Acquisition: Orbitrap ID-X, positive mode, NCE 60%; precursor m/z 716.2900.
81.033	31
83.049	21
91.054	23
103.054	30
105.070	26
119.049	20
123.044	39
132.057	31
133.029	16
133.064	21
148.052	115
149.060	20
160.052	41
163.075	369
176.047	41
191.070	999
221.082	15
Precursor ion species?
[M+NH4]+
What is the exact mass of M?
698.2575
Elemental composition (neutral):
C36H42O14
Which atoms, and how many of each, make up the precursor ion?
C36H46NO14+
Write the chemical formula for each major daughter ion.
191.070 C11H11O3+, 176.047 C10H8O3+, 163.075 C10H11O2+, 160.052 C10H8O2+, 148.052 C9H8O2+, 132.057 C9H8O+, 123.044 C7H7O2+, 81.033 C5H5O+
What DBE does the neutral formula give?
16
Please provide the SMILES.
COc1ccc(C=CC(=O)OCC2OC(OC(CCc3ccc(O)c(O)c3)CC(=O)CCc3ccc(O)c(O)c3)C(O)C(O)C2O)cc1OC
